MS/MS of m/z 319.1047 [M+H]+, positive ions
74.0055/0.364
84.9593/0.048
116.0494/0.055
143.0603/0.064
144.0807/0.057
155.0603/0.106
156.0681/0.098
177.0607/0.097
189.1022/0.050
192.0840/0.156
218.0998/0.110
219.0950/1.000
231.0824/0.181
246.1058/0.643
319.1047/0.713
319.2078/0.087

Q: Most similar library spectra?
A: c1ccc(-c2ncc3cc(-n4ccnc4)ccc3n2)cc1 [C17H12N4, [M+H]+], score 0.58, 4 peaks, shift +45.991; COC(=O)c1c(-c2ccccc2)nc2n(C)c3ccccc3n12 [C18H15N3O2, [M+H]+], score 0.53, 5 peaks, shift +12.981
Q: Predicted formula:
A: C15H18N4S2
Q: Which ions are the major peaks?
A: 192.0840 C11H14NS+; 177.0607 C10H11NS+; 144.0807 C10H10N+
Q: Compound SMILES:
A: CSc1nncc(-c2cc3c(c(SC)n2)CCCCC3)n1
Q: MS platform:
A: Orbitrap ID-X, MSn scans merged into one pseudo-MS2
Q: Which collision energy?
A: NCE 20/40/45/60 merged
